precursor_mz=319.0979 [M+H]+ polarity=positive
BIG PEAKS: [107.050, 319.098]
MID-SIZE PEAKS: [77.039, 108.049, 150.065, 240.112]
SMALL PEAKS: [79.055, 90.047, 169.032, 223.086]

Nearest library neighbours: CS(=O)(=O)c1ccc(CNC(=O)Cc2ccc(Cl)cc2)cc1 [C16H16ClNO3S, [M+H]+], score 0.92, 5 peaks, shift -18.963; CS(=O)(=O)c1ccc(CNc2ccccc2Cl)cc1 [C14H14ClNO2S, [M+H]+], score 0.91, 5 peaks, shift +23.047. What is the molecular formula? C13H14N6O2S. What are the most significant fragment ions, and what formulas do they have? 240.112 C12H12N6+, 77.039 C6H5+. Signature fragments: 77.039 = phenyl. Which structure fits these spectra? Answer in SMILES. CS(=O)(=O)c1ccc(CNc2nc(N)nc3nc[nH]c23)cc1. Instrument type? Bruker timsTOF Pro 2. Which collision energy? stepped 20/40/60 eV. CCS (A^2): 179.2.
